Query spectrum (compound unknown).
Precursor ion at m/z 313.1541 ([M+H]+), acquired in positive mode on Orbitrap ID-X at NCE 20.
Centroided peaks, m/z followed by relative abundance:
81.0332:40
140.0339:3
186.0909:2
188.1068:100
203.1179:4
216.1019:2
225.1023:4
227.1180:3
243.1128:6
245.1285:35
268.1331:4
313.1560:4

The [M+H]+ assignment implies a neutral mass of 313.1541 - 1.0073 = 312.1468 Da.
19 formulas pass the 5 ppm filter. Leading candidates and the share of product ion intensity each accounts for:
C8H18F2N8O3 -0.5 ppm, 99%
C12H21N6O2P +1.5 ppm, 97%
C18H20N2O3 -1.8 ppm, 100%
C9H22FN6O3P -2.2 ppm, 99%
best_formula=C18H20N2O3 ppm_error=-1.8 rdbe=10
Product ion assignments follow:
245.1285 C14H17N2O2+, loss of C4H4O
243.1128 C14H15N2O2+, loss of C4H6O
225.1023 C14H13N2O+, loss of C4H8O2
203.1179 C12H15N2O+, loss of C6H6O2
188.1068 C12H14NO+, loss of C6H7NO2
81.0332 C5H5O+, loss of C13H16N2O2
Putative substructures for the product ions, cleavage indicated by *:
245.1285 *CNC(=O)C1(c2ccc(NC(C)=O)cc2)CCC1
243.1128 *CNC(=O)C1(c2ccc(NC(C)=O)cc2)CCC1
203.1179 *CNC(=O)C1(c2ccc(N*)cc2)CCC1
188.1068 *C1(c2ccc(NC(C)=O)cc2)CCC1
Compound: 1-(4-ACETAMIDOPHENYL)-N-[(FURAN-2-YL)METHYL]CYCLOBUTANE-1-CARBOXAMIDE. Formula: C18H20N2O3. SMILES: CC(=O)Nc1ccc(C2(C(=O)NCc3ccco3)CCC2)cc1.
